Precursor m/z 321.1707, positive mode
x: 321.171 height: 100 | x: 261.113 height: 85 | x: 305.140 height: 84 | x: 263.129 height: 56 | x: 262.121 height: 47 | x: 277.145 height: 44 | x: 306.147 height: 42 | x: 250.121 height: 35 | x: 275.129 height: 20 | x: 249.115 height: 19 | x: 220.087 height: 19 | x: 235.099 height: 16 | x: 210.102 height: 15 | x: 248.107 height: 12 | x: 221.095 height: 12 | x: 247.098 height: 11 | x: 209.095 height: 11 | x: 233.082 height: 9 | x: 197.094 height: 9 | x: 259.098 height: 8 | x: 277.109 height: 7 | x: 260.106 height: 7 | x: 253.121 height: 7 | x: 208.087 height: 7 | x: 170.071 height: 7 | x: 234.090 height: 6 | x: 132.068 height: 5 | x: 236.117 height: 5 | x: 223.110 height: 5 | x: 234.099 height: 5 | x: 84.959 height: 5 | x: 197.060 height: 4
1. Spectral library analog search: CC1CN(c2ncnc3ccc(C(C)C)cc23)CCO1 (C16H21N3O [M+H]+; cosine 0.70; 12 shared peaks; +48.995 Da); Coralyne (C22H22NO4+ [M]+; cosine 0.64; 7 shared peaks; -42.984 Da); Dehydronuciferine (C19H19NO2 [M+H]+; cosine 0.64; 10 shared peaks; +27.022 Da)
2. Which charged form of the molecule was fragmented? [M+H]+
3. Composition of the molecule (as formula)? C19H20N4O
4. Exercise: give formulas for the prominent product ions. 306.147 C18H18N4O+; 305.140 C18H17N4O+; 277.145 C17H17N4+; 275.129 C17H15N4+; 263.129 C16H15N4+; 261.113 C16H13N4+; 235.099 C14H11N4+; 220.087 C14H10N3+
5. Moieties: nitrile, benzene ring, pyridine, morpholine, imidazole
6. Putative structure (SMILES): CC(C)c1cc(N2CCOCC2)n2c(nc3ccccc32)c1C#N
7. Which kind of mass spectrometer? Orbitrap ID-X
8. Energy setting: NCE 60%
